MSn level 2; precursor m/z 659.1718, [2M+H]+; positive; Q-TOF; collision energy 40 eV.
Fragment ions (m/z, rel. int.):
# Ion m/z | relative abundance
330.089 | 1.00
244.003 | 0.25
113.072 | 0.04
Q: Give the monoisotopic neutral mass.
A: 329.0810
Q: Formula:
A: C14H14F3N3OS
Q: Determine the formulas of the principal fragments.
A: 244.003 C10H5F3NOS+; 113.072 C5H9N2O+
Q: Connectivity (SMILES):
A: Cc1c(C(=O)N2CCC(N)C2)sc2nc(C(F)(F)F)ccc12
